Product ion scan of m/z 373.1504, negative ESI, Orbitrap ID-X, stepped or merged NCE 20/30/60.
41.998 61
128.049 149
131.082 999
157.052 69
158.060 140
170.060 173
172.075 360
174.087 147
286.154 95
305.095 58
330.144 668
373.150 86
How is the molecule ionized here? [M-H]-. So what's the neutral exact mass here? 374.1590. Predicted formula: C18H22N4O5. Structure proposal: CC(=O)c1cn(CC(=O)NC(CCCNC(N)=O)C(=O)O)c2ccccc12.
